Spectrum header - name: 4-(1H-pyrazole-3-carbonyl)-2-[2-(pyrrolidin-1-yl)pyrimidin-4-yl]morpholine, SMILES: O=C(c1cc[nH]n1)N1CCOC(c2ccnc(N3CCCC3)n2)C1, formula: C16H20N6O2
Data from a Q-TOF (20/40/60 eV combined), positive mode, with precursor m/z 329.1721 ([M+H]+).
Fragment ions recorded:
329.1726:1.000 = C16H21N6O2+, 138.0668:0.322 = C6H8N3O+, 95.0244:0.299 = C4H3N2O+, 192.1139:0.260 = C10H14N3O+, 94.0407:0.124 = C4H4N3+, 164.1187:0.102 = C9H14N3+, 235.1568:0.070 = C12H19N4O+, 150.0665:0.070 = C7H8N3O+, 190.0983:0.049 = C10H12N3O+, 258.1362:0.048, 108.0568:0.044 = C5H6N3+, 122.0713:0.028 = C6H8N3+, 162.1037:0.025 = C9H12N3+, 150.1040:0.024 = C8H12N3+, 163.1083:0.021
